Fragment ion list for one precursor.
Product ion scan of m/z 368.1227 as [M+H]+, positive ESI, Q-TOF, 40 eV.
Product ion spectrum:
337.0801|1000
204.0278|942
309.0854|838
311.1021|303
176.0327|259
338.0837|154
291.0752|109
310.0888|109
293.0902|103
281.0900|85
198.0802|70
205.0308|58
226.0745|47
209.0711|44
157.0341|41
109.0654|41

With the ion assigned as [M+H]+, the free molecule has mass 368.1227 - 1.0073 = 367.1154.
103 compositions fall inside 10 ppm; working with C17H16F3N3O3 (+2.9 ppm; RDBE 10).
Assigned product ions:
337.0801 C16H12F3N2O3+, loss of methylamine (CH5N)
311.1021 C15H14F3N2O2+, loss of C2H3NO
309.0854 C15H12F3N2O2+, loss of C2H5NO
204.0278 C8H5F3NO2+, loss of C9H12N2O
176.0327 C7H5F3NO+, loss of C10H12N2O2
Matched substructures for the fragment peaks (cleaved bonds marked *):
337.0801 *C(=O)c1ccc(C)c(NC(=O)c2ccnc(OCC(F)(F)F)c2)c1
311.1021 *c1ccc(C)c(NC(=O)c2ccnc(OCC(F)(F)F)c2)c1
309.0854 *c1ccc(C)c(NC(=O)c2ccnc(OCC(F)(F)F)c2)c1
204.0278 *C(=O)c1ccnc(OCC(F)(F)F)c1
Final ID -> CNC(=O)c1ccc(C)c(NC(=O)c2ccnc(OCC(F)(F)F)c2)c1 | C17H16F3N3O3
